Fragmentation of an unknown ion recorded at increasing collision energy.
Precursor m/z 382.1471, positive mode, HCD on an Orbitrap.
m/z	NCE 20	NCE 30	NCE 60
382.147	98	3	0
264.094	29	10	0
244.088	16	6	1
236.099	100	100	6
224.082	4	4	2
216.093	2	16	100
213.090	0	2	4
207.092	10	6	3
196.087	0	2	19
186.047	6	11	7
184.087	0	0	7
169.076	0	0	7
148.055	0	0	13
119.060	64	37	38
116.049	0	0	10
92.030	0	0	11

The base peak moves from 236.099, C12H12F2N3+, at the lowest energy to 216.093, C12H11FN3+, at the highest.
Q: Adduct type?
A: [M+H]+
Q: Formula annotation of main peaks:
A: 264.094 C13H12F2N3O+, 244.088 C13H11FN3O+, 236.099 C12H12F2N3+, 216.093 C12H11FN3+, 207.092 C14H11N2+, 196.087 C12H10N3+, 186.047 C7H6F2N3O+, 119.060 C7H7N2+
Q: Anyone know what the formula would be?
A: C20H17F2N5O
Q: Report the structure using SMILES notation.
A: Cn1ncc(NC(=O)C(c2ccccc2)n2cnc3ccccc32)c1C(F)F
